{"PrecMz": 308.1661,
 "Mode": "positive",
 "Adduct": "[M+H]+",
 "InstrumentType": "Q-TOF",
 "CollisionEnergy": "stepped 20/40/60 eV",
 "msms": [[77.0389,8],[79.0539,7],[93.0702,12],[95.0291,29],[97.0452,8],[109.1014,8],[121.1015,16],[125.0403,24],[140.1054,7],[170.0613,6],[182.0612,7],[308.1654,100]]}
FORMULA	C17H22FNO3
SMILES	O=C(COc1cccc(F)c1)N1CC(CC2CCOCC2)C1
